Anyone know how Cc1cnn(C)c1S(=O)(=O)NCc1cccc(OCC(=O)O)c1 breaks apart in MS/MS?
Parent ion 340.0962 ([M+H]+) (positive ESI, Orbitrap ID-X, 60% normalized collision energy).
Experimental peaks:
# high (above 30% of base peak)
107.0489
# mid (5-30%)
54.0336, 79.0539, 91.0540, 95.0489, 97.0758, 111.0551, 159.0223, 165.0547
# low (below 5%)
56.0493, 95.0601, 106.0649, 121.0647
